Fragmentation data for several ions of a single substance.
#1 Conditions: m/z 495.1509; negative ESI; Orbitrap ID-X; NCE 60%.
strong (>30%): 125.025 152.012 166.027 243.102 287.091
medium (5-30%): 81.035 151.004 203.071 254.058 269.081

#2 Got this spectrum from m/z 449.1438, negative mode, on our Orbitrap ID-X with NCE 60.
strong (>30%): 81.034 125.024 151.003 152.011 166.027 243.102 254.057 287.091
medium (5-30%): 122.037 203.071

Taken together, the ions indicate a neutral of 450.1527 from 495.1509 as [M+HCOO]-, 450.1511 from 449.1438 as [M-H]-.
{"formula": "C22H26O10", "fragments": "from the [M-H]- precursor, 287.091 C16H15O5-; 243.102 C15H15O3-; 166.027 C8H6O4-; 125.024 C6H5O3-; 81.034 C5H5O-", "np_class": "Shikimates and Phenylpropanoids > Flavonoids > Chalcones", "smiles": "COc1cc(O)c(C(=O)CCc2ccc(O)cc2)c(OC2OC(CO)C(O)C(O)C2O)c1", "name": "Asebotin"}
